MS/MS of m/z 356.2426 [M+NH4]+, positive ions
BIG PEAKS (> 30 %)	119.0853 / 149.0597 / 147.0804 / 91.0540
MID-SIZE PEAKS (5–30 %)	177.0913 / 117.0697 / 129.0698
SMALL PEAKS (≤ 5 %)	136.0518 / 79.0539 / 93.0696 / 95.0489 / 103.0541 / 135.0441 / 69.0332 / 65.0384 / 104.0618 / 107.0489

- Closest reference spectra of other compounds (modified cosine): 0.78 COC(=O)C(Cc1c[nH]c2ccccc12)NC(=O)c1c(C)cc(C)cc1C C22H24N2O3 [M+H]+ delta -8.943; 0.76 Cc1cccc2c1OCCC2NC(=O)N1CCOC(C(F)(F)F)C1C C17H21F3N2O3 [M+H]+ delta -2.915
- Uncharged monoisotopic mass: 338.2093
- What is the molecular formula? C19H30O5
- What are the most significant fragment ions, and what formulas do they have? 177.0913 C11H13O2+, 149.0597 C9H9O2+, 147.0804 C10H11O+, 136.0518 C8H8O2+, 129.0698 C10H9+, 119.0853 C9H11+, 117.0697 C9H9+, 91.0540 C7H7+
- Functional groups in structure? benzene ring
- Connectivity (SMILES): CCCCOCCOCCOCc1cc2c(cc1CCC)OCO2
- What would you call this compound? Piperonyl butoxide
- Which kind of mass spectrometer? Orbitrap ID-X
- Collision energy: NCE 60%
